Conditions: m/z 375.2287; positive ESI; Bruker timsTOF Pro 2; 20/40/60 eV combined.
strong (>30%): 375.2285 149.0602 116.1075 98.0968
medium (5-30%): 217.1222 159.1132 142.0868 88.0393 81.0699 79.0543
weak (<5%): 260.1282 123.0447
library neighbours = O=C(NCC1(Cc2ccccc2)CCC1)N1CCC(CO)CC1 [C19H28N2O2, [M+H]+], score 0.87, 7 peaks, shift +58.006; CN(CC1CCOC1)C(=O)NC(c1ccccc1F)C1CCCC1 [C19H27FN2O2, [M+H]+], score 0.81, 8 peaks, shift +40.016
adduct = [M+H]+
formula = C21H30N2O4
precursor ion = C21H31N2O4+
fragments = 159.1132 C7H15N2O2+, 149.0602 C9H9O2+, 142.0868 C7H12NO2+, 116.1075 C6H14NO+, 98.0968 C6H12N+
groups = alcohol, urea, benzene ring, piperidine
smiles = O=C(NCC1(c2ccc3c(c2)OCCO3)CCCC1)N1CCCC(CO)C1
